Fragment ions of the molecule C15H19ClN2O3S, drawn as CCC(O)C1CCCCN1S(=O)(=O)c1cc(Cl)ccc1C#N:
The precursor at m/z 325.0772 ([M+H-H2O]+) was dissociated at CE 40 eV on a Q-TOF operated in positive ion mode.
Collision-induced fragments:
82.065   16 C5H8N+
83.073   17 C5H9N+
96.081   33 C6H10N+
97.089   100 C6H11N+
110.097   19 C7H12N+
124.112   13 C8H14N+
164.001   11
199.959   11 C7H3ClNO2S+
CCS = 165.2
